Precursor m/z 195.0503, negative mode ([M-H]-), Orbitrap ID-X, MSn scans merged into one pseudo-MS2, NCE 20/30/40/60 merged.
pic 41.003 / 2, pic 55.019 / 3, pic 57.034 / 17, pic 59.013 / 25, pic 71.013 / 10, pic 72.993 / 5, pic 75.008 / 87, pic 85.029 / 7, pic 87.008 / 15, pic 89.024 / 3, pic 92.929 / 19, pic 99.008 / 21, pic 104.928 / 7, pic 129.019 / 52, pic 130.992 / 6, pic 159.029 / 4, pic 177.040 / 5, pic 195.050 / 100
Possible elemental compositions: C7H11ClF2N2 (-1.6 ppm), C5H7F3N4O (+1.9 ppm), C7H13FO3S (+3.2 ppm), C6H12O7 (-3.7 ppm). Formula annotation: C6H12O7. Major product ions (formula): 129.019 C5H5O4-, 99.008 C4H3O3-, 87.008 C3H3O3-, 85.029 C4H5O2-, 75.008 C2H3O3-, 71.013 C3H3O2-, 59.013 C2H3O2-, 57.034 C3H5O-. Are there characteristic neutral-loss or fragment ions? 59.013 = acetate or sugar cross-ring ion. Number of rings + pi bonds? 1. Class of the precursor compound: Organooxygen compounds / Carbohydrates and carbohydrate conjugates. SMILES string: O=C(O)C(O)C(O)C(O)C(O)CO. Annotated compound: gluconic acid.
